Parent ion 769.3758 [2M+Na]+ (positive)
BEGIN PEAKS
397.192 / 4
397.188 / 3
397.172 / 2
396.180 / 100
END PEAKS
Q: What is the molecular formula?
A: C19H24FN5O2
Q: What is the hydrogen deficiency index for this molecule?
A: 10
Q: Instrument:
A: Bruker timsTOF Pro 2
Q: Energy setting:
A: 20 eV
Q: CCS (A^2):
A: 279.9
